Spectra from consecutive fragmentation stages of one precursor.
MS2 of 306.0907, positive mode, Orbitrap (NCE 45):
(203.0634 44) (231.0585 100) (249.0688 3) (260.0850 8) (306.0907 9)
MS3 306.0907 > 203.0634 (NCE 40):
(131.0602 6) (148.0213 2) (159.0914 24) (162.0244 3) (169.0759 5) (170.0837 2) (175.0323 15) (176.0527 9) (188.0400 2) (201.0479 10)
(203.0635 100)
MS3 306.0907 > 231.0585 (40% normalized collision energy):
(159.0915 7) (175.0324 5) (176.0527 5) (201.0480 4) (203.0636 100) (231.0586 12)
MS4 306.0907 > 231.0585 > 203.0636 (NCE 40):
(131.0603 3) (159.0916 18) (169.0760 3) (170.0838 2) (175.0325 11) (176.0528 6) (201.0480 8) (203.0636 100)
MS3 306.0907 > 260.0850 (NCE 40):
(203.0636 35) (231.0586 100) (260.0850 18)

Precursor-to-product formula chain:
C14H16N3O3S+ -(C3H5NO3)-> C11H11N2S+
C14H16N3O3S+ -(C2H5NO2)-> C12H11N2OS+ -(CO)-> C11H11N2S+
C14H16N3O3S+ -(CH2O2)-> C13H14N3OS+
Adduct	[M+H]+
Formula	C14H15N3O3S
Smiles	Nc1c(C(=O)NCC(=O)O)sc2nc3c(cc12)CCCC3
